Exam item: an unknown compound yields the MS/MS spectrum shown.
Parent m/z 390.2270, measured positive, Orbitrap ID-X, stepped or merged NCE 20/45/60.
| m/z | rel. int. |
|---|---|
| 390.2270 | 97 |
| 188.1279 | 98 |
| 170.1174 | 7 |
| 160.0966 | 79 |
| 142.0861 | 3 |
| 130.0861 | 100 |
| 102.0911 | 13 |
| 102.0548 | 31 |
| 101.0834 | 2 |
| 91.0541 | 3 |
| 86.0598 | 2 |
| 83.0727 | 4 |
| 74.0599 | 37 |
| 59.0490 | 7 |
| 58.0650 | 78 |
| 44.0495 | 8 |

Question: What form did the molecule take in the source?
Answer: [M]+
Question: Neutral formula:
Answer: C22H32NO5+
Question: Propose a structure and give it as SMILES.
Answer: CCOC(=O)C[N+]1(C)CCC(OC(=O)C(O)(c2ccccc2)C2CCCC2)C1
Question: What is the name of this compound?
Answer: Sofpironium
